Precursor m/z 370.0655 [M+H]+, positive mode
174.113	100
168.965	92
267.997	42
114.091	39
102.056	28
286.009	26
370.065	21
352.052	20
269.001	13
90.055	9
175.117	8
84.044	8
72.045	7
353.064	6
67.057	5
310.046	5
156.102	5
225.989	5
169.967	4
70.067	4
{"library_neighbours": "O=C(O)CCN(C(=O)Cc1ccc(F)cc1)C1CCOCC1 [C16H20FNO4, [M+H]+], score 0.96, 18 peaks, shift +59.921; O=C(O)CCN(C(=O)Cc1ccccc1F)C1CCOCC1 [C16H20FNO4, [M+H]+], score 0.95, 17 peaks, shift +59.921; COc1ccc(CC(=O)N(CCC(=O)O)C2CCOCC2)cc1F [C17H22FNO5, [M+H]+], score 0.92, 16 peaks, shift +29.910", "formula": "C16H20BrNO4", "fragments": "267.997 C11H11BrNO2+; 174.113 C8H16NO3+; 168.965 C7H6Br+", "smiles": "O=C(O)CCN(C(=O)Cc1ccc(Br)cc1)C1CCOCC1", "instrument": "Bruker timsTOF Pro 2", "collision_energy": "stepped 20/40/60 eV", "ccs": "177.5"}
